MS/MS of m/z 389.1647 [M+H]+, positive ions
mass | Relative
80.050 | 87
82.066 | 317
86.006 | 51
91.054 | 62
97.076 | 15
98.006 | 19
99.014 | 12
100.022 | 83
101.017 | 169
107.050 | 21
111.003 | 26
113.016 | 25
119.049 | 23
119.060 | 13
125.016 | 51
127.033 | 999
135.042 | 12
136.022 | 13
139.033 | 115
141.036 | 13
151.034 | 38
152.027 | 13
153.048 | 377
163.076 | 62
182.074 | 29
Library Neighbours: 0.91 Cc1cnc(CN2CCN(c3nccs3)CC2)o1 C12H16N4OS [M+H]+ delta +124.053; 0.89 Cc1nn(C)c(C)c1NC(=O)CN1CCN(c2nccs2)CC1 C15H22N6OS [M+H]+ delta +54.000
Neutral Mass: 388.1569
Candidate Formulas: C20H30Cl2O3 (+0.6 ppm), C19H24N4O3S (+1.3 ppm), C13H25N8O2PS (+4.0 ppm), C16H28N4O3S2 (-7.4 ppm); 111 CHNOPSFCl formulas within 10 ppm
Formula: C19H24N4O3S
Fragments: 163.076 C10H11O2+, 153.048 C7H9N2S+, 139.033 C6H7N2S+, 127.033 C5H7N2S+, 101.017 C3H5N2S+, 91.054 C7H7+, 82.066 C5H8N+, 80.050 C5H6N+
Smiles: O=C(CN1CCN(c2nccs2)CC1)NCCc1ccc2c(c1)OCCO2
Name: N-[2-(2,3-dihydro-1,4-benzodioxin-6-yl)ethyl]-2-[4-(1,3-thiazol-2-yl)piperazin-1-yl]acetamide
Instrument: Bruker timsTOF Pro 2
Collision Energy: 60 eV
Ccs: 184.2
